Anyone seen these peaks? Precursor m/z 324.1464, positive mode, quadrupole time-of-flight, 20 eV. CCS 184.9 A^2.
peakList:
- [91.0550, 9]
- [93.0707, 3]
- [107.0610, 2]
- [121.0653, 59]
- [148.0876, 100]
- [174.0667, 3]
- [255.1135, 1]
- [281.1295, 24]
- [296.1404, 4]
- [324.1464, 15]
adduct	[M+H]+
neutral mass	323.1382
candidate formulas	C17H17N5O2 (+2.8 ppm), C16H22ClN3O2 (-2.9 ppm), C14H21N5O2S (-7.7 ppm); 34 CHNOPSFCl formulas within 10 ppm
formula	C17H17N5O2
fragments	121.0653 C8H9O+, 93.0707 C7H9+, 91.0550 C7H7+
diagnostic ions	91.0550 = benzyl/tropylium
rdbe	12
name	2-(2-methoxyphenyl)-N-[3-(5-methyl-1H-1,2,3,4-tetrazol-1-yl)phenyl]acetamide
smiles	COc1ccccc1CC(=O)Nc1cccc(-n2nnnc2C)c1
